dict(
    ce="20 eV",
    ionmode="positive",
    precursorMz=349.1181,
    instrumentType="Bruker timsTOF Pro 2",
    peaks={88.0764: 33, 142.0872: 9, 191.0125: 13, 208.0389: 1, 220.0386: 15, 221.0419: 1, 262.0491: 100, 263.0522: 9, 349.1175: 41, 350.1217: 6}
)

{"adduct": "[M+H]+", "formula": "C15H16F4N2O3", "smiles": "O=C(NCCC(=O)N1CCOCC1)c1ccc(F)c(C(F)(F)F)c1"}
